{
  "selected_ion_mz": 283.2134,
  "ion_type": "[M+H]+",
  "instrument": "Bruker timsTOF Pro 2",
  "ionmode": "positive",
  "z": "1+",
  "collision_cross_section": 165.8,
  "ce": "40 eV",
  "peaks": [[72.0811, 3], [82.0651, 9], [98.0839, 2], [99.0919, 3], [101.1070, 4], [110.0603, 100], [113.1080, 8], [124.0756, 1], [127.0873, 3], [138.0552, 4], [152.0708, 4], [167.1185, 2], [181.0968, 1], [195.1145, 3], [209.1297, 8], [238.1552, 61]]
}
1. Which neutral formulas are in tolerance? C14H26N4O2 (+1.9 ppm), C11H27FN4O3 (-2.1 ppm), C9H27ClN8 (+5.0 ppm)
2. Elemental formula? C14H26N4O2
3. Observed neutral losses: C2H7N (dimethylamine or ethylamine) to 238.1552
4. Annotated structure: CC1CN(C(=O)C2CC(=O)N(CCN(C)C)C2)CCN1
